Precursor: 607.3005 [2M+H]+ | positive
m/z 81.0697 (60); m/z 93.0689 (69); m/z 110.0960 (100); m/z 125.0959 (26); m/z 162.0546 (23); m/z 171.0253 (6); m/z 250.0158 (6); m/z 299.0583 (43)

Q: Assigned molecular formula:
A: C17H21NO4
Q: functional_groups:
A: carboxylic acid; amide; methoxy; benzene ring
Q: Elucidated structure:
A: COC1CC(NC(=O)Cc2cccc(C(=O)O)c2)C12CCC2
Q: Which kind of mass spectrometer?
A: Bruker timsTOF Pro 2
Q: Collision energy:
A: 60 eV
Q: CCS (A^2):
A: 246.2
